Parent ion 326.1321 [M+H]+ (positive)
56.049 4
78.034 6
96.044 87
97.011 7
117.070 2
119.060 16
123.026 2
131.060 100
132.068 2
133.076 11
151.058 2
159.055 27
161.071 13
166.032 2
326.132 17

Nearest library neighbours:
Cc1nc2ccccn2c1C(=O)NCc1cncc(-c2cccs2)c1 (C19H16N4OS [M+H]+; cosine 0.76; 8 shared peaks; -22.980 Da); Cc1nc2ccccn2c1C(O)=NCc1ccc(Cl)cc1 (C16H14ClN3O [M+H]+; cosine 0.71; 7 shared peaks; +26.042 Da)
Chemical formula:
C18H19N3OS
Inferred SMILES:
C1CC(c2cccs2)CCN1C(=O)c1c(C)nc2ccccn12
Instrument:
Orbitrap ID-X
Which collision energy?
NCE 60%
